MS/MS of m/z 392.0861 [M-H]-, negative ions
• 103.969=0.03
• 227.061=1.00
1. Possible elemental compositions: C16H19N5O3S2 (+1.1 ppm), C26H16ClNO (+3.4 ppm), C24H12FN3O2 (+5.1 ppm), C15H18ClF2N3O5 (+7.8 ppm); 168 CHNOPSFCl formulas within 10 ppm
2. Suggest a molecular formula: C16H19N5O3S2
3. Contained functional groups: methoxy, sulfonamide, benzene ring, imidazole
4. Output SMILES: COc1cccc(-c2nsc(NS(=O)(=O)c3cn(CC(C)C)cn3)n2)c1
5. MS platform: Bruker timsTOF Pro 2
6. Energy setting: 40 eV
7. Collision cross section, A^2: 194.2
